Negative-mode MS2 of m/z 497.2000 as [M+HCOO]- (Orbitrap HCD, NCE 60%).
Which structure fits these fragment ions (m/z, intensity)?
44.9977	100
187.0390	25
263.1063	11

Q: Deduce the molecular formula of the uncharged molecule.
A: C24H30F2O6
Q: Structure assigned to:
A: Fluocinolone acetonide
Q: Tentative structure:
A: C1C(F)C2=CC(=O)C=CC2(C)C2(F)C(O)CC3(C)C(CC4OC(C)(C)OC43C(=O)CO)C12
